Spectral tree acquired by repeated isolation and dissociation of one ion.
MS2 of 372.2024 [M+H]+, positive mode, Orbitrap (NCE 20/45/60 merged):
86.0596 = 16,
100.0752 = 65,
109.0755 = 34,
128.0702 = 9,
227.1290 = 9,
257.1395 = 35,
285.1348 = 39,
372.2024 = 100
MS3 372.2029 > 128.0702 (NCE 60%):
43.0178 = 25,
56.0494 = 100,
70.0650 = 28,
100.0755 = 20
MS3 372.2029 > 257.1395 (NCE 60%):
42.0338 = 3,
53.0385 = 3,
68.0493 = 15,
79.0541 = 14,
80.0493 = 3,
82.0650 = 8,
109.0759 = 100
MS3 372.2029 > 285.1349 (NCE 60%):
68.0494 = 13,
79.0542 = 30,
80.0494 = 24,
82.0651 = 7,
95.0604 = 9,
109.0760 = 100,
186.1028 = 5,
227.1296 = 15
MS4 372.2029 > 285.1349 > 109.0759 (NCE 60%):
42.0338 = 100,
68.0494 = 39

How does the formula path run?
C19H26N5O3+ -(C13H16N4O)-> C6H10NO2+
C19H26N5O3+ -(C5H9NO2)-> C14H17N4O+
C19H26N5O3+ -(C4H9NO)-> C15H17N4O2+
{"formula": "C19H25N5O3", "smiles": "Cc1cc(C)n(-c2nc3c(c(=O)n2CC(=O)N2CCOCC2)CCCC3)n1"}
